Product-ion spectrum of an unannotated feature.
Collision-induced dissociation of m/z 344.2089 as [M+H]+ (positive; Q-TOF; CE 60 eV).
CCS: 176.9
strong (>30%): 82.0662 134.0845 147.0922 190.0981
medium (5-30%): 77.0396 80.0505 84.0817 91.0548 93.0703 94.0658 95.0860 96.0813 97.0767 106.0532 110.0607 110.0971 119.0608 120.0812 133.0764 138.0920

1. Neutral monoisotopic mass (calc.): 343.2008
2. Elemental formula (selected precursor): C18H26N5O2+
3. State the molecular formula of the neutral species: C18H25N5O2
4. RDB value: 9
5. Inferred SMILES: O=C1CCC(NC(=O)NCCc2cnc(C3CC3)nc2)C2(CCC2)N1
